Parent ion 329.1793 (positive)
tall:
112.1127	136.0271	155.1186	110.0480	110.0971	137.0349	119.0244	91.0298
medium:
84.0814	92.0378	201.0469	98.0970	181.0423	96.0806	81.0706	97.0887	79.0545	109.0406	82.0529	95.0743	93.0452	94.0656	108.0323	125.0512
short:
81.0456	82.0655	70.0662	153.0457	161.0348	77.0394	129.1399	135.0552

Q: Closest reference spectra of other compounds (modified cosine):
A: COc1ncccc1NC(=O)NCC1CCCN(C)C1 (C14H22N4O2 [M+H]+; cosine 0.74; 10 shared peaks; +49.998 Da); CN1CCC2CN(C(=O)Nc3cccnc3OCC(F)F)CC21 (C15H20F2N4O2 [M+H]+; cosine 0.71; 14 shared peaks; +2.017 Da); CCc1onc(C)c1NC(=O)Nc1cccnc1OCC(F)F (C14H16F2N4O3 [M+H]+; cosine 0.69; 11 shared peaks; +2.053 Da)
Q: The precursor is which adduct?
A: [M+H]+
Q: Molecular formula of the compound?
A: C15H22F2N4O2
Q: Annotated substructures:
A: tertiary amine; urea; pyridine; piperidine
Q: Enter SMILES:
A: CN1CCCC(CNC(=O)Nc2cccnc2OCC(F)F)C1
Q: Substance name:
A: 1-[2-(2,2-difluoroethoxy)pyridin-3-yl]-3-[(1-methylpiperidin-3-yl)methyl]urea
Q: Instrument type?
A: Bruker timsTOF Pro 2
Q: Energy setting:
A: 60 eV
Q: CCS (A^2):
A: 170.2
